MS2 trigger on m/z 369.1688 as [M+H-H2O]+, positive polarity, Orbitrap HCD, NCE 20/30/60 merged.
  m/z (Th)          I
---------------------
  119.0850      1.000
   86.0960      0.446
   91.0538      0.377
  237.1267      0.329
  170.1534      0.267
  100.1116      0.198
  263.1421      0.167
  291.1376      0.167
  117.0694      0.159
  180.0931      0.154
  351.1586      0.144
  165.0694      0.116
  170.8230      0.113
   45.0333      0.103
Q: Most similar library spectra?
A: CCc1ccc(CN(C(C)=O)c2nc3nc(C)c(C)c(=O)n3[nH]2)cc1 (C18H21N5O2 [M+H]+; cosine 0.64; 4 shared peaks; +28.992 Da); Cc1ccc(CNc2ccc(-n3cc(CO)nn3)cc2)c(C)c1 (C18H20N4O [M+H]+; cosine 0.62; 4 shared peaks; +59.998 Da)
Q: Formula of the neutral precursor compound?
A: C22H26O6
Q: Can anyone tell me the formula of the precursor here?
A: C22H25O5+
Q: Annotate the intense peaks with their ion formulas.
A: 237.1267 C17H17O+; 119.0850 C9H11+; 91.0538 C7H7+
Q: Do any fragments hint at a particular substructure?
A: 91.0538 = benzyl/tropylium
Q: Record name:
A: Tofogliflozin
Q: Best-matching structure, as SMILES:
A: c1cc(Cc2ccc(CC)cc2)cc2c1COC21OC(CO)C(O)C(O)C1O
